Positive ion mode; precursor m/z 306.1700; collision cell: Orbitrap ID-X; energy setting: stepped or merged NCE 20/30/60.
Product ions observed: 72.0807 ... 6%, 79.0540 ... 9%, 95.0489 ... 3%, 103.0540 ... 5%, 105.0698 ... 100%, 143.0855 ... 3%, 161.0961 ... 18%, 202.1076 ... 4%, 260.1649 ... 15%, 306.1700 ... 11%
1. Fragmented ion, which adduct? [M+H]+
2. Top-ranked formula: C17H23NO4
3. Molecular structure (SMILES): CCCN(Cc1ccc(C)cc1)C(=O)C1CCC(C(=O)O)O1
